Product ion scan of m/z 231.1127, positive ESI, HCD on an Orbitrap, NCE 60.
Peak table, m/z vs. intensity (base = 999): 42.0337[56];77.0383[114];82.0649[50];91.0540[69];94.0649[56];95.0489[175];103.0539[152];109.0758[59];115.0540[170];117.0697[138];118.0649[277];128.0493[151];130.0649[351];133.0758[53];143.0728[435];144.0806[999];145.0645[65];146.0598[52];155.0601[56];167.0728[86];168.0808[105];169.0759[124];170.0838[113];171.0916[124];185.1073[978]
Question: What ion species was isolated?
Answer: [M+H]+
Question: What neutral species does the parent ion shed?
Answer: CH2O2 (formic acid (or H2O + CO)) to 185.1073, C2H4O2 (acetic acid) to 171.0916
Question: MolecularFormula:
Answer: C13H14N2O2
Question: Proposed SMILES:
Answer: Cc1nn(-c2ccccc2)c(C)c1CC(=O)O
